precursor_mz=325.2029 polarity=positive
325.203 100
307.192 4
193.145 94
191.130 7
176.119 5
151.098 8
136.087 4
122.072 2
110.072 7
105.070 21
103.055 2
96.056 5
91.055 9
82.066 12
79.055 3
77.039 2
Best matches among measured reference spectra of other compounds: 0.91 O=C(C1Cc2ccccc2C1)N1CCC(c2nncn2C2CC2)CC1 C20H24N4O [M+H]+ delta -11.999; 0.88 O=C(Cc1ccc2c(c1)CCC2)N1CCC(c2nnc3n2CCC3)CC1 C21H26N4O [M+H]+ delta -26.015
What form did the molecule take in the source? [M+H]+
Which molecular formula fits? C19H24N4O
Main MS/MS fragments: 193.145 C10H17N4+, 105.070 C8H9+, 82.066 C5H8N+
Resolved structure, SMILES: O=C(CCc1ccccc1)N1CCC(c2nncn2C2CC2)CC1
MS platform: Bruker timsTOF Pro 2
Energy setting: 20/40/60 eV combined
CCS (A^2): 173.1
